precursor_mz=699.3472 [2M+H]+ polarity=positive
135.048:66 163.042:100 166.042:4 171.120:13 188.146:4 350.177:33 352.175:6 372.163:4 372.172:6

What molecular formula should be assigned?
C19H27NO3S
Identify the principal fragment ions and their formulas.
350.177 C19H28NO3S+, 163.042 C6H11O3S+, 135.048 C5H11O2S+
Which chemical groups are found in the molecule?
amide, sulfone, benzene ring, pyrrolidine
Can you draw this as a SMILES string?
CC(C)(CS(C)(=O)=O)C(=O)N1CC(c2ccccc2)C2(CCC2)C1
Assigned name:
3-methanesulfonyl-2,2-dimethyl-1-{8-phenyl-6-azaspiro[3.4]octan-6-yl}propan-1-one
MS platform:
Bruker timsTOF Pro 2
Which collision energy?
60 eV
CCS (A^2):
254.7
